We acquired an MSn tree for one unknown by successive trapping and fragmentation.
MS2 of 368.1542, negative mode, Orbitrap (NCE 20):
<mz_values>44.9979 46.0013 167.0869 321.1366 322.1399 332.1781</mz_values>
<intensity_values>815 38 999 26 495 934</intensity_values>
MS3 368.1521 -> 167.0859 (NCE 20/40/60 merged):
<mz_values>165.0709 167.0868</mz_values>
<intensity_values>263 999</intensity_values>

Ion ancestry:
C21H23ClN3O- -(C8H12ClN3O)-> C13H11-
Adduct	[M+Cl]-
Formula	C21H23N3O
Smiles	c1(C(C(=O)Nc2cc(C)nn2C(C)C)c2ccccc2)ccccc1
